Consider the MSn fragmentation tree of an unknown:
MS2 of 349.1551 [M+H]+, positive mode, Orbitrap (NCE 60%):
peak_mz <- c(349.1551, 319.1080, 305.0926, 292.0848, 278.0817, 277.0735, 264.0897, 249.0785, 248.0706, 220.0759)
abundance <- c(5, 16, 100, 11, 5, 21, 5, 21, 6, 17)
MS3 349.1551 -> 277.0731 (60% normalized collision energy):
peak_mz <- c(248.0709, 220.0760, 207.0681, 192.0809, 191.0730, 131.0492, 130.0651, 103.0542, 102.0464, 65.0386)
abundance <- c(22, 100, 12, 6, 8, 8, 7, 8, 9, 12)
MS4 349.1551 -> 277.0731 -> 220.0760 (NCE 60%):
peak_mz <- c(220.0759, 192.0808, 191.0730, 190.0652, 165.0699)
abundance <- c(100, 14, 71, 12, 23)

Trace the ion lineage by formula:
C21H21N2O3+ -(C4H10N)-> C17H11NO3+ -(C2HO2)-> C15H10NO+
Formula: C21H20N2O3
Smiles: c1(-c2cc3cc(C)c(N(CC)CC)cc3oc2=O)nc2ccccc2o1
Name: EMI56
